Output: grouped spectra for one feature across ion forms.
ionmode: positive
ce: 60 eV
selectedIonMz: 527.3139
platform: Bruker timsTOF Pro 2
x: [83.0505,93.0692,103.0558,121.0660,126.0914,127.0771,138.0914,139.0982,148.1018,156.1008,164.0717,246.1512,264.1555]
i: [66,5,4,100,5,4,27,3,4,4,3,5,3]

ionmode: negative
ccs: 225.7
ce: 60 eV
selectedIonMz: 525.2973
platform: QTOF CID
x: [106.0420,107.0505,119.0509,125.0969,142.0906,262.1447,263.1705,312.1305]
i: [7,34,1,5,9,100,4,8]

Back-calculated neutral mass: 263.1533 from 527.3139 as [2M+H]+; 263.1523 from 525.2973 as [2M-H]-.
MolecularFormula: C15H21NO3
What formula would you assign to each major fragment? from the [2M+H]+ precursor, 246.1512 C15H20NO2+; 138.0914 C8H12NO+; 121.0660 C8H9O+; 93.0692 C7H9+; 83.0505 C5H7O+
Structure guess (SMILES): C1CC(CC(=O)NCCc2cccc(O)c2)CCO1
Proposed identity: N-[2-(3-hydroxyphenyl)ethyl]-2-(oxan-4-yl)acetamide
